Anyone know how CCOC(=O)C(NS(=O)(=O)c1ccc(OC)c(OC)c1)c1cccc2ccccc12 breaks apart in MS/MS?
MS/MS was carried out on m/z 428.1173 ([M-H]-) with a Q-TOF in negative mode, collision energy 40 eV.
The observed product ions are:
107.0136:39 107.0495:33 122.0376:112 137.0610:480 138.0310:78 171.0109:32 185.9979:173 201.0231:999
Ion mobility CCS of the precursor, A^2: 201.0
